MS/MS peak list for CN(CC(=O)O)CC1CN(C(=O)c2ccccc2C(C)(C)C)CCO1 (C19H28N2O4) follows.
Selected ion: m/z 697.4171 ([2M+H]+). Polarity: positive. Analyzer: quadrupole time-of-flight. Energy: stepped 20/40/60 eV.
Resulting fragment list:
161.0962 : 0.35 (C11H13O+)
162.0572 : 0.04
191.1074 : 0.04
191.1188 : 0.09
349.2123 : 1.00 (C19H29N2O4+)
